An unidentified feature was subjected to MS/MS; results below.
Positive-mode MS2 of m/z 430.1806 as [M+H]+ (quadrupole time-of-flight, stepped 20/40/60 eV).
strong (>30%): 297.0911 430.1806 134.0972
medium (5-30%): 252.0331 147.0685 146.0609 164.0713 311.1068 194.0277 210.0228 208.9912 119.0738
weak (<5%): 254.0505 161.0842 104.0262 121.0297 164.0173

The [M+H]+ assignment implies a neutral mass of 430.1806 - 1.0073 = 429.1733 Da.
Elemental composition C22H27N3O4S (+2.6 ppm, RDBE 11), picked from 150 formulas within 10 ppm.
Fragments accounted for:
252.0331 C11H10NO4S+, loss of C11H18N2
194.0277 C9H8NO2S+, loss of C13H20N2O2
147.0685 C9H9NO+, loss of C13H19N2O3S
146.0609 C9H8NO+, loss of C13H20N2O3S
134.0972 C9H12N+, loss of C13H16N2O4S
For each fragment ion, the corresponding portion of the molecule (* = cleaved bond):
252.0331 *C(=O)c1ccc(S(=O)(=O)CC(=O)N(C)C)cc1
134.0972 *C(CN(*)C)c1ccccc1
Assigned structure CN1CCN(C(=O)c2ccc(S(=O)(=O)CC(=O)N(C)C)cc2)C(c2ccccc2)C1; molecular formula C22H27N3O4S.
